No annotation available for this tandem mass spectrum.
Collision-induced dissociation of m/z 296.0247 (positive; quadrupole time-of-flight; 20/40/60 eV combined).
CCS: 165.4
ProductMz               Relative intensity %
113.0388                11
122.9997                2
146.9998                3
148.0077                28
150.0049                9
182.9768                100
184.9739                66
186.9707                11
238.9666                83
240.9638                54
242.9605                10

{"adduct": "[M+H]+", "neutral_mass": "295.0167", "fragments": "238.9666 C11H5Cl2O2+, 182.9768 C9H5Cl2+, 148.0077 C9H5Cl+", "formula": "C14H11Cl2NO2", "rdbe": "9", "smiles": "c1(-c2ccc(C(=O)NC3CC3)o2)cc(Cl)ccc1Cl"}
